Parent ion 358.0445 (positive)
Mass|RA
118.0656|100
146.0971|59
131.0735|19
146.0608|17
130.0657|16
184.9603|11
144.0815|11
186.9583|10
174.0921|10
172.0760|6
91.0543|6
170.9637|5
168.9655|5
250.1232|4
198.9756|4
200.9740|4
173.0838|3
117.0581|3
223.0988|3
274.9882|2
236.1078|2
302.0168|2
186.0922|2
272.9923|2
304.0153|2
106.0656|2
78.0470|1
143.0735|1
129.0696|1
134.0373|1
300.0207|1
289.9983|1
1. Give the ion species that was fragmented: [M+H-H2O]+
2. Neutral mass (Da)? 375.0470
3. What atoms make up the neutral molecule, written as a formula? C18H18BrNO3
4. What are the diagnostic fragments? 91.0543 = benzyl/tropylium
5. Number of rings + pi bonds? 10
6. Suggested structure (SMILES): O=C(COc1ccc(Br)cc1CO)N1CCCc2ccccc21
7. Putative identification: 2-[4-bromo-2-(hydroxymethyl)phenoxy]-1-(1,2,3,4-tetrahydroquinolin-1-yl)ethan-1-one
8. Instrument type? Bruker timsTOF Pro 2
9. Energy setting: 40 eV
10. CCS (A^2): 174.5
